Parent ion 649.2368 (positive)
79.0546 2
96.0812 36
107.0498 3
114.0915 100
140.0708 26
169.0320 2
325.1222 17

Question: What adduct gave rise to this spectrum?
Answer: [2M+H]+
Question: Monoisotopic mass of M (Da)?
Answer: 324.1144
Question: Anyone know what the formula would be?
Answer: C15H20N2O4S
Question: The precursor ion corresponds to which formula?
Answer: C30H41N4O8S2+
Question: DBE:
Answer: 7
Question: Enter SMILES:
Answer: C(=O)(NCc1ccc(S(C)(=O)=O)cc1)N1CC2CCC(C1)O2
Question: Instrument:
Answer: Bruker timsTOF Pro 2
Question: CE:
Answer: 60 eV
Question: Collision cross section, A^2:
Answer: 237.0
